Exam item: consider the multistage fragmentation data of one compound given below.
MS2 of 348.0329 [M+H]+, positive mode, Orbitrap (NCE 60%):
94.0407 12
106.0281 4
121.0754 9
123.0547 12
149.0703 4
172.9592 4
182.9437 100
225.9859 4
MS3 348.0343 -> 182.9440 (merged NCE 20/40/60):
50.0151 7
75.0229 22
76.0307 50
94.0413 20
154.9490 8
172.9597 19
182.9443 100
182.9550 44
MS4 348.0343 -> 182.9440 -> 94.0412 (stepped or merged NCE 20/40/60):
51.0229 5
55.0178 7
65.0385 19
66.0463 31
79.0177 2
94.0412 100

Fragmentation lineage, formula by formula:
C15H15BrN3O2+ -(C8H11N3O)-> C7H4BrO+
- Anyone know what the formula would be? C15H14BrN3O2
- Assigned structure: O=C(NCCNC(=O)c1ccccc1Br)c1ccncc1
- Chemical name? N-{2-[(2-bromobenzoyl)amino]ethyl}isonicotinamide
